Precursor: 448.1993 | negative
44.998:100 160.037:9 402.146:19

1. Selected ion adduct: [M+HCOO]-
2. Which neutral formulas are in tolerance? C23H25N5O2 (+0.7 ppm), C20H26FN5O3 (-2.2 ppm), C20H29ClF3N3 (+2.2 ppm); 42 CHNOPSFCl formulas within 5 ppm
3. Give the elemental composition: C23H25N5O2
4. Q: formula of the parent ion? C24H26N5O4-
5. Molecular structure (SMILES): Cc1noc(C)c1CC(=O)N1CC2CN(c3ccc(-c4ccccc4)nn3)CC2C1
6. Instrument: Orbitrap ID-X
7. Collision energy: NCE 20%
